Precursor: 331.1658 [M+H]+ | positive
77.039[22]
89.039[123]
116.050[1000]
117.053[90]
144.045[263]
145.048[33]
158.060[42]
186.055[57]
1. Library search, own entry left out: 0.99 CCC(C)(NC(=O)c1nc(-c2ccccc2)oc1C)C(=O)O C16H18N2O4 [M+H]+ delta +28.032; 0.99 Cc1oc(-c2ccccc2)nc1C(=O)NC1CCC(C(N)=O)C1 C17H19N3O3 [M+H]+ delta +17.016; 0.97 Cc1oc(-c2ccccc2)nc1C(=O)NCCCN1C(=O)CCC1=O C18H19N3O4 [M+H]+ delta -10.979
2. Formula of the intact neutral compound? C18H22N2O4
3. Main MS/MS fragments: 186.055 C11H8NO2+; 144.045 C9H6NO+; 116.050 C8H6N+
4. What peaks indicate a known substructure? 77.039 = phenyl
5. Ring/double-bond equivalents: 9
6. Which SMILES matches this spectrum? CCOC(=O)C(C)(C)N(C)C(=O)c1nc(-c2ccccc2)oc1C
7. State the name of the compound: ethyl 2-methyl-2-[N-methyl-1-(5-methyl-2-phenyl-1,3-oxazol-4-yl)formamido]propanoate
8. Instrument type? Bruker timsTOF Pro 2
9. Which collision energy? 60 eV
10. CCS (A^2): 180.6
